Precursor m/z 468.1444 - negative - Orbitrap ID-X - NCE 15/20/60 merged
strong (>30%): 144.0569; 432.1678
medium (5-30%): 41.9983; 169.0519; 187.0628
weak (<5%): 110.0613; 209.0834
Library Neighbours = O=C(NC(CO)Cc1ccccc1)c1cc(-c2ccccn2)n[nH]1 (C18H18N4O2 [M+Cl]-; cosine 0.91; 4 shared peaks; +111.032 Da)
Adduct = [M+Cl]-
Formula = C23H23N5O4
Fragments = 432.1678 C23H22N5O4-, 209.0834 C12H9N4-, 187.0628 C9H7N4O-, 169.0519 C9H5N4-, 144.0569 C8H6N3-, 110.0613 C6H8NO-, 41.9983 CNO-
Diagnostic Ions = 41.9983 = cyanate
Smiles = O=C(NCc1ccc2c(c1)OCO2)C1CCCN(C(=O)c2cc(-c3ccncc3)n[nH]2)C1
Name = N-[(2H-1,3-BENZODIOXOL-5-YL)METHYL]-1-[5-(PYRIDIN-4-YL)-1H-PYRAZOLE-3-CARBONYL]PIPERIDINE-3-CARBOXAMIDE
